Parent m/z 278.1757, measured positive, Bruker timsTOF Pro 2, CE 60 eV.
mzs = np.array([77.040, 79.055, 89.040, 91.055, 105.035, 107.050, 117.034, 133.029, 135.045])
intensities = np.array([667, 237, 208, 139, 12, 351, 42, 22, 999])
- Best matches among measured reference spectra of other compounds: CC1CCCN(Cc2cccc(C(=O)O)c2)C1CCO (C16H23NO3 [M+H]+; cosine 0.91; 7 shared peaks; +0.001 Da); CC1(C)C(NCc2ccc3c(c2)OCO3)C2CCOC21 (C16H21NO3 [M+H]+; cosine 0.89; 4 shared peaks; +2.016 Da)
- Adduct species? [M+H]+
- Formulas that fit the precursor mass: C9H23N7OS (-0.2 ppm), C16H23NO3 (+2.3 ppm), C14H20FN5 (-6.7 ppm); 9 CHNOPSFCl formulas within 10 ppm
- Suggest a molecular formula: C16H23NO3
- What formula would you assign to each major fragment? 135.045 C8H7O2+, 107.050 C7H7O+, 89.040 C7H5+, 79.055 C6H7+, 77.040 C6H5+
- Elucidated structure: c1(CN2CCCOC(C(C)C)C2)cccc(C(=O)O)c1
